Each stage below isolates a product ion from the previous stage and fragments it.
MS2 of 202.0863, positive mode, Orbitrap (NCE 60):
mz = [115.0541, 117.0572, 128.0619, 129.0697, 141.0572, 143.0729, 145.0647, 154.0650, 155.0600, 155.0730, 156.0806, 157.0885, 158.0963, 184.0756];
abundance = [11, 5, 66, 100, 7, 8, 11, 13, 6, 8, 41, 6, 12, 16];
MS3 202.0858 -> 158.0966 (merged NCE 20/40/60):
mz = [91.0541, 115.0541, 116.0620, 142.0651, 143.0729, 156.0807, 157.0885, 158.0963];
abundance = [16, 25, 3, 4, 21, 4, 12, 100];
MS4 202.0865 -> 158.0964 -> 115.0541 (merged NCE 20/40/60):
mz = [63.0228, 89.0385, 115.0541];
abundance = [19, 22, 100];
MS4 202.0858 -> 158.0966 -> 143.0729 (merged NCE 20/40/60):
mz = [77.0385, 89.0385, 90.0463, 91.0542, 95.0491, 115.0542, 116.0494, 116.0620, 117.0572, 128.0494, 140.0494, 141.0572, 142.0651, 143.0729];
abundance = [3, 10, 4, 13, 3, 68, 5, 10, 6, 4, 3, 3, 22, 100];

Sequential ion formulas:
C12H12NO2+ -(CO2)-> C11H12N+ -(C2H5N)-> C9H7+
C12H12NO2+ -(CO2)-> C11H12N+ -(CH3)-> C10H9N+
Ionized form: [M+H]+. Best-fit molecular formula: C12H11NO2. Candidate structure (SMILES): c12ccccc1nc(C)c(C(=O)O)c2C.
